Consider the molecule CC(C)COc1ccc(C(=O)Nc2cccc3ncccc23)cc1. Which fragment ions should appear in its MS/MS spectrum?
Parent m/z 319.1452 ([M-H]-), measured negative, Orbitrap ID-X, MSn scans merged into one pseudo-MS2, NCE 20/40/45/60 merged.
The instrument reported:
- >30%: 261.0668
- 5-30%: 218.0611 / 232.0641 / 233.0719 / 259.0511 / 319.1452
- <5%: 41.9984 / 92.0268 / 204.0692 / 215.0614 / 262.0748
